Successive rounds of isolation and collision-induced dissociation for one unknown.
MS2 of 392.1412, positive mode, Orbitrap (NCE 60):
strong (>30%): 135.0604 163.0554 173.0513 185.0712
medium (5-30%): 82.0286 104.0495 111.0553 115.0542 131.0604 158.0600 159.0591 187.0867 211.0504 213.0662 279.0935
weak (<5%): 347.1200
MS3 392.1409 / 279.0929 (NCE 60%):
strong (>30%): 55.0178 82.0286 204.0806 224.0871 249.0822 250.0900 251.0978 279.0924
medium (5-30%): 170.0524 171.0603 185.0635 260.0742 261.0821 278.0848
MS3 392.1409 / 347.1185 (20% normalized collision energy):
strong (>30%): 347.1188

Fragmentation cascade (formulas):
C22H19FN3O3+, minus CH3NO gives C21H16FN2O2+
adduct	[M+H]+
formula	C22H18FN3O3
smiles	NC(=O)c1cccc(Oc2ccc(NC(=O)C3CC3c3ccc(F)cc3)cn2)c1
